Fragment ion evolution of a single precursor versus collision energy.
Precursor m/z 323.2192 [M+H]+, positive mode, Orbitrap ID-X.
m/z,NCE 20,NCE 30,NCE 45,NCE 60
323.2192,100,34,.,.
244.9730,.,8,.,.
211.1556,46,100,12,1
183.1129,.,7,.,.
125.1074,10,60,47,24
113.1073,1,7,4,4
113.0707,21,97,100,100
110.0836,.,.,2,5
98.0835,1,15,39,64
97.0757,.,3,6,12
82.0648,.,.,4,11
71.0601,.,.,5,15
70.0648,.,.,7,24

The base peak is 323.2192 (C15H27N6O2+) when the collision energy is low and 113.0707 (C5H9N2O+) when it is high.
1. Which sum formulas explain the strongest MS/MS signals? 211.1556 C10H19N4O+, 125.1074 C7H13N2+, 113.0707 C5H9N2O+, 98.0835 C5H10N2+, 97.0757 C5H9N2+, 82.0648 C5H8N+, 71.0601 C3H7N2+, 70.0648 C4H8N+
2. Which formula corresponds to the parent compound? C15H26N6O2
3. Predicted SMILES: CC(C)c1nc(CN2CCN(CCN3CCNC3=O)CC2)no1
